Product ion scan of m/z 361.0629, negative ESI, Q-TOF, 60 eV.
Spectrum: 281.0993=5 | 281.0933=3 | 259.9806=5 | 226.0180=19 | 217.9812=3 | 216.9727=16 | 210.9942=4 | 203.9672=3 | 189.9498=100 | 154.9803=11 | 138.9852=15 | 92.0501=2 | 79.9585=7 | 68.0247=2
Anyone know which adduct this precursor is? [M-H]-
Neutral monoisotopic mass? 362.0703
Q: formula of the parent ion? C14H18ClN2O5S-
Loss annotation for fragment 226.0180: C5H10ClNO
Empirical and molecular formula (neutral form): C14H19ClN2O5S
Inferred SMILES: CC(CN1CCOCC1)NS(=O)(=O)c1ccc(C(=O)O)c(Cl)c1
